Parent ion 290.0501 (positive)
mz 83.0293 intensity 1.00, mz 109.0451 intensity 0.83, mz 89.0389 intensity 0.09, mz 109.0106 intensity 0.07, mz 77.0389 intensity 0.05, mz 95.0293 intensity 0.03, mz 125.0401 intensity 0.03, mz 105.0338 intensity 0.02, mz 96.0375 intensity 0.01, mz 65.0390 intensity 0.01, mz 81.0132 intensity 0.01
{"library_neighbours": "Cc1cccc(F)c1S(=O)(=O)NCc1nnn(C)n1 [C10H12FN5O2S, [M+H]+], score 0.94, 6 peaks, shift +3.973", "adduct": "[M+H]+", "formula": "C11H12FNO5S", "diagnostic_ions": "109.0451 = fluorobenzyl; 77.0389 = phenyl", "name": "1-(2-fluoro-6-methylbenzenesulfonyl)-3-hydroxyazetidine-3-carboxylic acid", "smiles": "Cc1cccc(F)c1S(=O)(=O)N1CC(O)(C(=O)O)C1", "instrument": "Bruker timsTOF Pro 2", "collision_energy": "60 eV", "ccs": "155.1"}
